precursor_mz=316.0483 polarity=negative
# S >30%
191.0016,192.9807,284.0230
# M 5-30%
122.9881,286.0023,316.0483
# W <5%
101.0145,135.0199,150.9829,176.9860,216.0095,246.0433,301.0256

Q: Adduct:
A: [M-H]-
Q: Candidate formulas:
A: C9H12F4N3O3P (+1.1 ppm), C8H9ClFN9O2 (+1.3 ppm), C16H7N5O3 (+2.2 ppm), C15H12ClN3O3 (-3.6 ppm); 33 CHNOPSFCl formulas within 5 ppm
Q: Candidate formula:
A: C15H12ClN3O3
Q: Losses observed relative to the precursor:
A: CH4O (methanol) to 284.0230
Q: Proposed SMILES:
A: C(C)(=O)Nc1cc(-c2nc3ncccc3o2)cc(Cl)c1OC
Q: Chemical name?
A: N-(3-chloro-2-methoxy-5-[1,3]oxazolo[4,5-b]pyridin-2-ylphenyl)acetamide
Q: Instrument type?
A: Orbitrap ID-X, MSn scans merged into one pseudo-MS2
Q: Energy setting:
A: stepped or merged NCE 20/30/40/60
